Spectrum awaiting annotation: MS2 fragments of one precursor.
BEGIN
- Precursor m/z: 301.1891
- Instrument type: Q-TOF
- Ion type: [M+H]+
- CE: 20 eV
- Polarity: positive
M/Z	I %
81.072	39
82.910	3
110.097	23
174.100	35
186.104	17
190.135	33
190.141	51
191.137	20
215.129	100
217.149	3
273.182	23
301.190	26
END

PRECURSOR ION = C14H21N8+
FORMULA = C14H20N8
RDBE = 9
GROUPS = aniline nitrogen; pyrrolidine
SMILES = Cn1nnnc1N1CC(c2nc(C3CC3)n[nH]2)C(C2CC2)C1
NAME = 5-[(3R,4R)-3-cyclopropyl-4-(3-cyclopropyl-1H-1,2,4-triazol-5-yl)pyrrolidin-1-yl]-1-methyl-1H-1,2,3,4-tetrazole
